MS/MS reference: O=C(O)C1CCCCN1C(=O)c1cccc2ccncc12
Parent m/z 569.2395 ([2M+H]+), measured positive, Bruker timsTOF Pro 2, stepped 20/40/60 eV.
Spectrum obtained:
w below 5%: 84.0805 [C5H10N+]. m 5-30%: 158.0611 [C10H8NO+] / 174.0548. s above 30% of base peak: 285.1235 [C16H17N2O3+].
CCS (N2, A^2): 227.4
